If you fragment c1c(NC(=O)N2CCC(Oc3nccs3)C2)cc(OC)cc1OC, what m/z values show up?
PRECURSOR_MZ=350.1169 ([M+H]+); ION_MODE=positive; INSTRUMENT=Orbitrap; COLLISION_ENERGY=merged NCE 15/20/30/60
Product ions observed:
70.0648,1.00
249.1237,0.49
180.0655,0.22
171.0586,0.18
350.1161,0.08
197.0379,0.04
126.0368,0.03
